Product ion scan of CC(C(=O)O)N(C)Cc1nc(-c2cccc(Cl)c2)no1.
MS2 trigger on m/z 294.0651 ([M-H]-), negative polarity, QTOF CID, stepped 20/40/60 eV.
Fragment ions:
[73.030] 7; [84.046] 18; [96.034] 11; [97.041] 12; [101.074] 2; [111.056] 35; [113.072] 100; [114.055] 9; [128.034] 2; [129.067] 19; [135.996] 28; [136.001] 5; [153.022] 24; [171.055] 4; [192.009] 11; [206.024] 14; [207.032] 7; [250.076] 52; [251.061] 2; [294.067] 10
